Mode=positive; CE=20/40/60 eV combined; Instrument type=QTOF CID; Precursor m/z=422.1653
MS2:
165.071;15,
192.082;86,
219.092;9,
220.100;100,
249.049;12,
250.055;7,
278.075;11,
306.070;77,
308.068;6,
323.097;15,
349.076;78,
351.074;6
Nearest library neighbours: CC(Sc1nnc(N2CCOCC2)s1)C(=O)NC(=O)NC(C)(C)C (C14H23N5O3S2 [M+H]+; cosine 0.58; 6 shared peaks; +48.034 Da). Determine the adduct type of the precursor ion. [M+H]+. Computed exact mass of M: 421.1572. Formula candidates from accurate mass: C20H30Cl2FNO3 (-1.6 ppm), C22H23N5O2S (+1.8 ppm), C13H23N7O9 (+5.5 ppm), C12H27N3O13 (+8.6 ppm); 157 CHNOPSFCl formulas within 10 ppm. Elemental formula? C22H23N5O2S. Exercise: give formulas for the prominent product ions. 349.076 C18H13N4O2S+, 323.097 C17H15N4OS+, 306.070 C17H12N3OS+. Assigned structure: c1(-c2nc(SCC(=O)NC(=O)NC(C)(C)C)nnc2-c2ccccc2)ccccc1.
